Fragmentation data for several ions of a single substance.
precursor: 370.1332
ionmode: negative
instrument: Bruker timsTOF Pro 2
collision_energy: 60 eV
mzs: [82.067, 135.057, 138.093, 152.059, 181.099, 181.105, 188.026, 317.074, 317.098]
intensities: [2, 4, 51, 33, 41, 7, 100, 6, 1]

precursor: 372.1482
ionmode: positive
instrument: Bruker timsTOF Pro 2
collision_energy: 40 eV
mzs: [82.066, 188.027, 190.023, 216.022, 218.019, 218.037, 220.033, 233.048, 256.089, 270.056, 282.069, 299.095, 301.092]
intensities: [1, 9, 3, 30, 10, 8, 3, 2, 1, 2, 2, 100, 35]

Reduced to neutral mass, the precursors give 371.1405 from 370.1332 as [M-H]-, 371.1409 from 372.1482 as [M+H]+.
Question: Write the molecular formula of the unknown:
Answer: C20H22ClN3O2
Question: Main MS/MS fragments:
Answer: from the [M+H]+ precursor, 299.095 C17H16ClN2O+; 218.037 C12H9ClNO+; 216.022 C12H7ClNO+; 188.027 C11H7ClN+
Question: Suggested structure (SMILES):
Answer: CCNC(=O)C1(NC(=O)c2cncc(-c3ccc(Cl)cc3)c2)CCCC1
